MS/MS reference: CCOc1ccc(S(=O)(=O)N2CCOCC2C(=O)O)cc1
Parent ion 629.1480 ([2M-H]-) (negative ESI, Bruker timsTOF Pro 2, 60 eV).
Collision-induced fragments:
mzs = [106.043, 108.021, 137.061, 171.983, 185.027, 201.022, 226.055]
intensities = [3, 5, 6, 4, 55, 14, 100]
CCS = 228.3
